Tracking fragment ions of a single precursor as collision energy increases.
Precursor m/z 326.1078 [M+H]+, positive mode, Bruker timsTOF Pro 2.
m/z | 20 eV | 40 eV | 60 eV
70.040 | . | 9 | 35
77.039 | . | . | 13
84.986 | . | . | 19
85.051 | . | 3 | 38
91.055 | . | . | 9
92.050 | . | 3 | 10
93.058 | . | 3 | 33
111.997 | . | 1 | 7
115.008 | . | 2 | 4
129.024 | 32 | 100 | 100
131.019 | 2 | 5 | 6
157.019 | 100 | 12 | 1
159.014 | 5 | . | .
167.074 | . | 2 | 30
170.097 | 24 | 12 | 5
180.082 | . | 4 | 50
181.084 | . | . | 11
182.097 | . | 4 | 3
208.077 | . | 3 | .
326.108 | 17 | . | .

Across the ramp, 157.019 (C4H5N4OS+) is the base peak at the low end and 129.024 (C3H5N4S+) at the high end.
fragments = 180.082 C13H10N+; 170.097 C12H12N+; 167.074 C12H9N+; 157.019 C4H5N4OS+; 129.024 C3H5N4S+; 93.058 C6H7N+; 92.050 C6H6N+; 85.051 C2H5N4+
formula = C16H15N5OS
smiles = Nc1nnc(SCC(=O)Nc2ccc(-c3ccccc3)cc2)[nH]1
